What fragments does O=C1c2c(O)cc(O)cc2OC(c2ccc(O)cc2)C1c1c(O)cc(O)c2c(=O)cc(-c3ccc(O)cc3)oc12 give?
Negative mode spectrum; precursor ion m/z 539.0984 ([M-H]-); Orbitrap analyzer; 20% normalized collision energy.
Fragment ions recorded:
125.0243	134
151.0035	999
387.0850	54
413.0640	265
433.0541	23
539.0955	26
